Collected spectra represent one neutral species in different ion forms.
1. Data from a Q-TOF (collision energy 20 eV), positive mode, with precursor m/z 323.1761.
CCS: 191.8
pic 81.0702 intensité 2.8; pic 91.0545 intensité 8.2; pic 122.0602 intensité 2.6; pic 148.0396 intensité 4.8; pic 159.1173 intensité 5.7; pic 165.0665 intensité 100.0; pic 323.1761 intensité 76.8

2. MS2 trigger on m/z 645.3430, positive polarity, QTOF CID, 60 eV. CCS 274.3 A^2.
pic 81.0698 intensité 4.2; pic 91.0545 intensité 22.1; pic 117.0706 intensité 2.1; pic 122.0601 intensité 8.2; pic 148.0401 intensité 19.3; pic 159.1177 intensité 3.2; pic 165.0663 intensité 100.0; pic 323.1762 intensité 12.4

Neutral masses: 322.1688 from 323.1761 as [M+H]+, 322.1679 from 645.3430 as [2M+H]+.
FORMULA: C20H22N2O2
FRAGMENTS: from the [M+H]+ precursor, 165.0665 C8H9N2O2+, 159.1173 C12H15+, 148.0396 C8H6NO2+, 91.0545 C7H7+
NAME: N1-(4-phenylcyclohexyl)benzene-1,3-dicarboxamide
SMILES: NC(=O)c1cccc(C(=O)NC2CCC(c3ccccc3)CC2)c1
